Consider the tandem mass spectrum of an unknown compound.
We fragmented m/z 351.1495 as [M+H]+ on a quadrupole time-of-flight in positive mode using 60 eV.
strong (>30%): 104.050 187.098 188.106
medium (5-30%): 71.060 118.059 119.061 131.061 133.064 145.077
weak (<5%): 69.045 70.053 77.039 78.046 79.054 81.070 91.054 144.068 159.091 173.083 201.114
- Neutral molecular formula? C16H22N4O3S
- Structure, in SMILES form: CCc1n[nH]c(-c2ccccc2NS(=O)(=O)CC2CCCCO2)n1
